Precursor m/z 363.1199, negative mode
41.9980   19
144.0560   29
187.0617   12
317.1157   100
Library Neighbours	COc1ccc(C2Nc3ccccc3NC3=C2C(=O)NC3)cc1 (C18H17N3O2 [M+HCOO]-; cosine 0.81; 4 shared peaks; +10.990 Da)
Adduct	[M+HCOO]-
Candidate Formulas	C16H18N2O5 (+0.4 ppm), C16H24ClFOS (-1.1 ppm), C12H22F3O4P (+2.9 ppm), C17H14N6O (-3.8 ppm), C11H18F4N2O4 (+4.5 ppm); 29 CHNOPSFCl formulas within 5 ppm
Formula	C17H14N6O
Fragments	317.1157 C17H13N6O-, 187.0617 C9H7N4O-, 144.0560 C8H6N3-, 41.9980 CNO-
Neutral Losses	CH2O2 (formic acid from the adduct) to 317.1157
Groups	amide; benzene ring; pyridine; imidazole; pyrazole
Smiles	O=C(NCc1nc2ccccc2[nH]1)c1cc(-c2ccncc2)n[nH]1
Instrument	Orbitrap ID-X
Collision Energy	NCE 15/20/60 merged
